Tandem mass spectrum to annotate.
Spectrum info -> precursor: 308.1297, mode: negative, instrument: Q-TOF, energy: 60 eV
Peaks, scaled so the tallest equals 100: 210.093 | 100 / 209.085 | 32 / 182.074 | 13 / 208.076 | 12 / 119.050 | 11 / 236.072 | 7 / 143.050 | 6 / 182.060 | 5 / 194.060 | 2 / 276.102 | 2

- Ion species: [M-H]-
- State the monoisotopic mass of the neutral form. 309.1365
- Precursor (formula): C19H18NO3-
- Determine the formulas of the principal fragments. 210.093 C14H12NO-, 209.085 C14H11NO-, 182.074 C13H10O-
- Assignment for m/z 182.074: C13H10O-
- What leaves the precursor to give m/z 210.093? C5H6O2
- Neutral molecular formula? C19H19NO3
- What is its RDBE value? 11
- Which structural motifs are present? amide, benzene ring
- Structure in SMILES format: O=C(Nc1cccc(-c2ccc3c(c2)CCO3)c1)C1CCOC1
- Name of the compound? N-[3-(2,3-dihydro-1-benzofuran-5-yl)phenyl]oxolane-3-carboxamide
